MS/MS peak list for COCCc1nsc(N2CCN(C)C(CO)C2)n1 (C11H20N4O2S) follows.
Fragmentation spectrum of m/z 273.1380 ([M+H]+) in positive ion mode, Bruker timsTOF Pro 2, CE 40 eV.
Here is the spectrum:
94.0658 47
97.0769 72
101.0175 47
113.0174 75
127.0331 38
154.0437 100
186.0700 34
210.0940 53
CCS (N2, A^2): 158.3
